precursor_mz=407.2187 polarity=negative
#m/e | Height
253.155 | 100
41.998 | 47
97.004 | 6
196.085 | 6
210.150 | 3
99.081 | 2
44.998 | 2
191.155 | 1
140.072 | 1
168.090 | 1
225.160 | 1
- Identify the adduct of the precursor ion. [M+HCOO]-
- Monoisotopic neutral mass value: 362.2206
- So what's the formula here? C20H30N2O4
- Precursor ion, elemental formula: C21H31N2O6-
- Classification: Carboxylic acids and derivatives / Amino acids, peptides, and analogues
- Structure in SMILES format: CCC(C)C(NC(=O)OCc1ccccc1)C(=O)NC(C=O)CC(C)C
- Compound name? Z-Ile-Leu-aldehyde
- MS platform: Orbitrap ID-X, MSn scans merged into one pseudo-MS2
- CE: stepped or merged NCE 15/20/40/60
